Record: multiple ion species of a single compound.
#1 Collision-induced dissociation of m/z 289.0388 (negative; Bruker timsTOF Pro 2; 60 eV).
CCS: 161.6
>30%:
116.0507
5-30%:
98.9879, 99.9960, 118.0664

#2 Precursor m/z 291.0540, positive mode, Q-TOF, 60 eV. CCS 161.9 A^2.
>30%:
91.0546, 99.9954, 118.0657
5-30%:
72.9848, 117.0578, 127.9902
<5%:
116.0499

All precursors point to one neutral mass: 290.0461 from 289.0388 as [M-H]-, 290.0467 from 291.0540 as [M+H]+.
{"formula": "C14H11ClN2O3", "fragments": "from the [M+H]+ precursor, 127.9902 C5H3ClNO+; 118.0657 C8H8N+; 117.0578 C8H7N+; 99.9954 C4H3ClN+; 91.0546 C7H7+", "smiles": "O=C(O)C1CN(C(=O)c2cc(Cl)c[nH]2)c2ccccc21"}
